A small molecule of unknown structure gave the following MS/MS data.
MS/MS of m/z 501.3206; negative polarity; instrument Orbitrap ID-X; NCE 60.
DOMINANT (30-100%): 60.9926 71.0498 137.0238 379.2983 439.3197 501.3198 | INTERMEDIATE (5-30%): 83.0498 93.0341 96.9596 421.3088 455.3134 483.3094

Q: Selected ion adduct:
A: [M-H]-
Q: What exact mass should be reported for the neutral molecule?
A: 502.3294
Q: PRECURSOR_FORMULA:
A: C30H45O6-
Q: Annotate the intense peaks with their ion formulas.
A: 439.3197 C29H43O3-; 379.2983 C27H39O-; 71.0498 C4H7O-
Q: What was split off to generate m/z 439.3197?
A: CH2O3
Q: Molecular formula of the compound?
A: C30H46O6
Q: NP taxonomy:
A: Terpenoids / Triterpenoids
Q: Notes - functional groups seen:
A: carboxylic acid; alcohol
Q: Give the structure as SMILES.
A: CC1CCC2(C(=O)O)CCC3(C)C(=CCC4C5(C)CCC(O)C(C)(C(=O)O)C5CCC43C)C2C1(C)O
Q: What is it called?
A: Ilexgenin A
Q: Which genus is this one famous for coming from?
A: Ilex
